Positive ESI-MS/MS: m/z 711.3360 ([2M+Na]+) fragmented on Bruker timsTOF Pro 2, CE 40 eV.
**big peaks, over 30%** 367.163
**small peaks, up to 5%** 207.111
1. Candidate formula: C19H24N2O4
2. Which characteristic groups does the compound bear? carboxylic acid; amide; benzene ring
3. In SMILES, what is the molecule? CC(NC(=O)C1CCCC1)C(=O)NC1CC(C(=O)O)c2ccccc21
4. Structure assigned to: 3-[2-(cyclopentylformamido)propanamido]-2,3-dihydro-1H-indene-1-carboxylic acid
